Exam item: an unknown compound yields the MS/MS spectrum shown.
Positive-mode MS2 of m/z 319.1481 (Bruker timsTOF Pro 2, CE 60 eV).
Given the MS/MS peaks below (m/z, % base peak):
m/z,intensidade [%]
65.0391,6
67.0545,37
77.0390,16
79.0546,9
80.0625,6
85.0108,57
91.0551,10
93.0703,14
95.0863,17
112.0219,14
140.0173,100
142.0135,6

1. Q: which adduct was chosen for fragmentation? [M+H]+
2. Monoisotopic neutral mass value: 318.1402
3. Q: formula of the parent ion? C17H23N2O2S+
4. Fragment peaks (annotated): 140.0173 C6H6NOS+; 95.0863 C7H11+; 67.0545 C5H7+
5. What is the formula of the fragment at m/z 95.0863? C7H11+
6. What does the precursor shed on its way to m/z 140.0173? C11H17NO
7. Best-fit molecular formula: C17H22N2O2S
8. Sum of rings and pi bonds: 8
9. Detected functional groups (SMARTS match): amide; thiophene
10. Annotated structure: Cc1cc(NC(=O)C2CC2)sc1C(=O)NC(C1CC1)C1CC1
